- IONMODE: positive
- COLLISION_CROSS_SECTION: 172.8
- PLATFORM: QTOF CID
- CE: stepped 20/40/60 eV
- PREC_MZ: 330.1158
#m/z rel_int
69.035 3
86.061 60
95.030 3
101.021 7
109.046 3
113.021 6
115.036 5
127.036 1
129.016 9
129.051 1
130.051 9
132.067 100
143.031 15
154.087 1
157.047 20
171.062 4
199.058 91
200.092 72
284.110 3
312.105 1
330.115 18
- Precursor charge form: [M+H]+
- Which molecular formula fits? C15H17F2NO5
- What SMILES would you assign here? O=C(O)C1COCCN1C(=O)CCCOc1ccc(F)cc1F
